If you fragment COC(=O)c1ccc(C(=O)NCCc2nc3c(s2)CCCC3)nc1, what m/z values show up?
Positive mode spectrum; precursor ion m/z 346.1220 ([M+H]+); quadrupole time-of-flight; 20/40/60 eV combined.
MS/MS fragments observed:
30-100% | 166.069 [C9H12NS+], 346.123 [C17H20N3O3S+]
5-30% | 79.054, 138.038 [C7H8NS+], 168.066
0-5% | 77.039, 113.042, 136.040 [C7H6NO2+]
